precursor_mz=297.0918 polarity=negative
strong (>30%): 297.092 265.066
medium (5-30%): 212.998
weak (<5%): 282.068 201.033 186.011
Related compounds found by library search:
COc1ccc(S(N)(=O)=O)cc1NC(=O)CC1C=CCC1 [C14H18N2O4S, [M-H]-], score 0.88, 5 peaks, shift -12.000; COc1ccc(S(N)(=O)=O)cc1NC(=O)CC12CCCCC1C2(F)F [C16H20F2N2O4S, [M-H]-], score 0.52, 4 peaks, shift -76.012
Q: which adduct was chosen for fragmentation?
[M-H]-
Monoisotopic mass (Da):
298.0987
What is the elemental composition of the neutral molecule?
C13H18N2O4S
Precursor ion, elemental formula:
C13H17N2O4S-
Write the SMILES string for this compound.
COc1ccc(S(N)(=O)=O)cc1NC(=O)C1CCCC1
MS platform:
Bruker timsTOF Pro 2
Energy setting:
20 eV
CCS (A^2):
171.1
